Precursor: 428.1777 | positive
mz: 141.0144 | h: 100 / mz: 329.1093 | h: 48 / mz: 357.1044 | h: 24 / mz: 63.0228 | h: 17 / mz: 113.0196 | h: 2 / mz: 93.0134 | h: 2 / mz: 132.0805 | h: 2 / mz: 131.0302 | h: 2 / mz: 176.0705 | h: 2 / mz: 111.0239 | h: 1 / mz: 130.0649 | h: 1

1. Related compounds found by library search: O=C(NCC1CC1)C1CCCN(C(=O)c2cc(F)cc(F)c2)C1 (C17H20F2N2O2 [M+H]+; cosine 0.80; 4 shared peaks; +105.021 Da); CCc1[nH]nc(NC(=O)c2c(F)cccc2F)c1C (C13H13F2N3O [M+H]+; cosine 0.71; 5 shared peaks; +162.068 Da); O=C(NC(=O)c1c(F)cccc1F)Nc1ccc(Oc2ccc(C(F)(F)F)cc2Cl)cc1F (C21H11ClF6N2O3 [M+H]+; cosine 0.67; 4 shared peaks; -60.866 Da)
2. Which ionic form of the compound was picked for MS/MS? [M+H]+
3. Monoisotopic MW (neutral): 427.1707
4. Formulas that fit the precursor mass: C20H27ClF5NO (+0.7 ppm), C23H23F2N3O3 (-0.8 ppm), C18H32ClF2N3S2 (+2.3 ppm), C10H22F5N9O4 (-2.5 ppm); 73 CHNOPSFCl formulas within 5 ppm
5. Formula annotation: C23H23F2N3O3
6. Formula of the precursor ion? C23H24F2N3O3+
7. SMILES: c1ccc(F)c(C(=O)N2Cc3cc(NC(C)=O)ccc3CC2C(=O)N2CCCC2)c1F
8. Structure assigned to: N-[2-(2,6-DIFLUOROBENZOYL)-3-(PYRROLIDINE-1-CARBONYL)-1,2,3,4-TETRAHYDROISOQUINOLIN-7-YL]ACETAMIDE
9. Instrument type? Orbitrap ID-X, MSn scans merged into one pseudo-MS2
10. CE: NCE 15/20/40/60 merged
